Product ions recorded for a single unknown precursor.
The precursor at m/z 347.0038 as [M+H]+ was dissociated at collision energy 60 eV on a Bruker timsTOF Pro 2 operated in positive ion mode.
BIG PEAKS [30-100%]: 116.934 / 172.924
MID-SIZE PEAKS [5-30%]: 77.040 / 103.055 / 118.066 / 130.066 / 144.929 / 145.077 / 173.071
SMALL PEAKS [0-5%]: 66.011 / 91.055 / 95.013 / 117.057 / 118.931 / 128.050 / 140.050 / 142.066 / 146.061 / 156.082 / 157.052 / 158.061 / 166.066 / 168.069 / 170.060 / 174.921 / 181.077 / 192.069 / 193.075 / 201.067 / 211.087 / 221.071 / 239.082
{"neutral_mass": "345.9953", "fragments": "173.071 C10H9N2O+, 172.924 C5H2BrO2+, 145.077 C9H9N2+, 144.929 C4H2BrO+, 130.066 C9H8N+, 118.066 C8H8N+, 116.934 C3H2Br+, 77.040 C6H5+", "formula": "C15H11BrN2O3", "rdbe": "11", "smiles": "Cc1ccc(-c2ncco2)cc1NC(=O)c1ccc(Br)o1"}
